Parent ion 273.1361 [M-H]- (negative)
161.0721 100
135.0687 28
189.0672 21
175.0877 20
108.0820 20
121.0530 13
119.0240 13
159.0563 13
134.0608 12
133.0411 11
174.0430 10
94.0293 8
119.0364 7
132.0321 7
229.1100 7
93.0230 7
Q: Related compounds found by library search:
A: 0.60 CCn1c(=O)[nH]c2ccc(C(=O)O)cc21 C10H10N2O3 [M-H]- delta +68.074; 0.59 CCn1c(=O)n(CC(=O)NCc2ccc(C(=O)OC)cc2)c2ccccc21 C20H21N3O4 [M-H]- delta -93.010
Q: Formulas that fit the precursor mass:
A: C14H18N4O2 (+1.5 ppm), C12H23N2O3P (-4.6 ppm), C9H18F4N4O (+6.2 ppm), C13H22O6 (+6.3 ppm); 12 CHNOPSFCl formulas within 10 ppm
Q: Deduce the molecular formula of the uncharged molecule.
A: C14H18N4O2
Q: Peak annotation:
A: 175.0877 C10H11N2O-, 161.0721 C9H9N2O-, 108.0820 C7H10N-
Q: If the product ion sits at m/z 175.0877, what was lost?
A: C4H6N2O
Q: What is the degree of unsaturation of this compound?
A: 8
Q: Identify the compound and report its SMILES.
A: CC(C)c1cc(C(=O)N(C)c2cnn(C)c2)cc(O)n1
Q: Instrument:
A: Bruker timsTOF Pro 2
Q: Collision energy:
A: 60 eV
Q: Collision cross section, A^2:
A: 170.0
